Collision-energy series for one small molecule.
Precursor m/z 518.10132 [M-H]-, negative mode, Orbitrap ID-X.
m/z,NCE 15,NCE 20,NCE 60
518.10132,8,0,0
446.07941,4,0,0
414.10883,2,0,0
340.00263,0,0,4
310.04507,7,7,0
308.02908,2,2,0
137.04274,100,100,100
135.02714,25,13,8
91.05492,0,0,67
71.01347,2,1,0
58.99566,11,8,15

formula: C29H26ClNO2S2
smiles: O=C(O)CCSC(SCCc1ccccc1)c1ccc(C=Cc2ccnc3cc(Cl)ccc23)cc1
